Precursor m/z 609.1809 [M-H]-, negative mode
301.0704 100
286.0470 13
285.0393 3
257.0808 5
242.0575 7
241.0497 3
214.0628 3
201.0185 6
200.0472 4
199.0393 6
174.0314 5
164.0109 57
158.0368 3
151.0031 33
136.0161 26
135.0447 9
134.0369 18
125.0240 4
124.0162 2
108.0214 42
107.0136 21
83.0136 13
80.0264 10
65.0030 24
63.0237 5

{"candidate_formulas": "C22H38ClF3N4O6S2 (+1.4 ppm), C28H34O15 (-2.6 ppm), C26H27F5N8O2S (-2.6 ppm), C18H35Cl2F6N8O2P (-3.3 ppm); 451 CHNOPSFCl formulas within 5 ppm", "formula": "C28H34O15", "rdbe": "12", "class": "Flavonoid glycosides", "smiles": "COc1ccc(C2CC(=O)c3c(O)cc(OC4OC(COC5OC(C)C(O)C(O)C5O)C(O)C(O)C4O)cc3O2)cc1O", "name": "hesperidin", "reported_from": "Citrus reticulata, Citrus deliciosa, Citrus unshiu, Citrus maxima and others", "instrument": "Orbitrap ID-X, MSn scans merged into one pseudo-MS2", "collision_energy": "NCE 20/30/40/60 merged"}
